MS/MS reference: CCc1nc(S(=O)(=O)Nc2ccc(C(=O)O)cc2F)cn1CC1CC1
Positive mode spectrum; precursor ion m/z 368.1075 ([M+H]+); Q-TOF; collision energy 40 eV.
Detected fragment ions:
138.035, int 1000
213.070, int 156
159.023, int 154
149.108, int 127
110.040, int 105
90.034, int 49
155.038, int 49
177.033, int 41
110.098, int 21
94.064, int 20
CCS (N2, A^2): 184.1
